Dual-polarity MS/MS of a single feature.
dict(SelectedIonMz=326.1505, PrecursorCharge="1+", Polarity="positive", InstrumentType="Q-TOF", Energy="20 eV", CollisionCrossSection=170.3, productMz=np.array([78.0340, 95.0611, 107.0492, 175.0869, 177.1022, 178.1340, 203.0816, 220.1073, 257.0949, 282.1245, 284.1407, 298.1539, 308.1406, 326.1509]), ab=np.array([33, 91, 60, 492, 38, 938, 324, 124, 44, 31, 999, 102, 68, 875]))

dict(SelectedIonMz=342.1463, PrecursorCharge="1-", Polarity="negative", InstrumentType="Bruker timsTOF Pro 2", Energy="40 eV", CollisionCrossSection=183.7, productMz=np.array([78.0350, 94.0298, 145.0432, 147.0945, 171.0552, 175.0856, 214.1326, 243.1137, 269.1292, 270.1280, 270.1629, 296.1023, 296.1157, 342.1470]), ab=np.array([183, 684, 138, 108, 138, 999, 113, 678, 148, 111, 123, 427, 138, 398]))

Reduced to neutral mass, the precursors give 343.1538 from 326.1505 as [M+H-H2O]+, 343.1536 from 342.1463 as [M-H]-.
formula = C18H21N3O4
fragments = from the [M+H-H2O]+ precursor, 298.1539 C17H20N3O2+; 284.1407 C16H18N3O2+; 220.1073 C11H14N3O2+; 203.0816 C11H11N2O2+; 175.0869 C10H11N2O+
name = rac-(1R,6S,7S)-3-[6-(pyrrolidine-1-carbonyl)pyridine-2-carbonyl]-3-azabicyclo[4.1.0]heptane-7-carboxylic acid
smiles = C(=O)(c1cccc(C(=O)N2CCC3C(C2)C3C(=O)O)n1)N1CCCC1
